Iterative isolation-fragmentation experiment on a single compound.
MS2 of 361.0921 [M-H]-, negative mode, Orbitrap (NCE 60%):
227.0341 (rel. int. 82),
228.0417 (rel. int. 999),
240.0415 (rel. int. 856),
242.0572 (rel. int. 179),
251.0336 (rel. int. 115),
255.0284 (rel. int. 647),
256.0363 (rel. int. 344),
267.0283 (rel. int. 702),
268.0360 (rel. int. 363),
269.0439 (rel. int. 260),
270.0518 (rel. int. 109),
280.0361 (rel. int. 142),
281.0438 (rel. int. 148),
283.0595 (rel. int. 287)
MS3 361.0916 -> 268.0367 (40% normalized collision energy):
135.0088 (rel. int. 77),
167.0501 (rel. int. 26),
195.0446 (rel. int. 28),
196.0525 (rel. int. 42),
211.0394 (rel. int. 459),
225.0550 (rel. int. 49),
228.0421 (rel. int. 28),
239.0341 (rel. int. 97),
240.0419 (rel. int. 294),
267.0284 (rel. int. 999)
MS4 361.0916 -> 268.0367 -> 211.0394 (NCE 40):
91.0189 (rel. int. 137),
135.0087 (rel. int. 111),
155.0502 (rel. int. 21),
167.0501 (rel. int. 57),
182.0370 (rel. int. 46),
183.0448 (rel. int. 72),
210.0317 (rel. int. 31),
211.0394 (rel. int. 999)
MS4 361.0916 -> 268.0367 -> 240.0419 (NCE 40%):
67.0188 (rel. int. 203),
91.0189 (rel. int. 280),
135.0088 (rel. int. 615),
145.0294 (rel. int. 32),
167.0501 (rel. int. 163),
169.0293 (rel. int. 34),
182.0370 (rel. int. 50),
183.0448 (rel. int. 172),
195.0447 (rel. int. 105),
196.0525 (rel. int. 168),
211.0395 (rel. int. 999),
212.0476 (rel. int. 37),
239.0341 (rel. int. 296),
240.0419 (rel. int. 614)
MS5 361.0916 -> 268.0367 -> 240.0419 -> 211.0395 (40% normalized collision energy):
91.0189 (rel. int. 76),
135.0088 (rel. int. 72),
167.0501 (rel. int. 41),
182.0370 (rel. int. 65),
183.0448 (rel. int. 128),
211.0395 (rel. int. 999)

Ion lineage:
C18H17O8- -(C3H9O3)-> C15H8O5- -(C2HO2)-> C13H7O3-
C18H17O8- -(C3H9O3)-> C15H8O5- -(CO)-> C14H8O4- -(CHO)-> C13H7O3-
Question: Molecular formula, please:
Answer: C18H18O8
Question: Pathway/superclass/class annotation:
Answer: Polyketides; Xanthones; Methyl xanthones
Question: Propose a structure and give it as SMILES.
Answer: COc1cc(O)c(C(CO)C(O)CO)c2oc3cccc(O)c3c(=O)c12
Question: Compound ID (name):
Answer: Secosterigmatocystin
Question: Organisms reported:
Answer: Bipolaris sorokiniana, Aspergillus nidulans
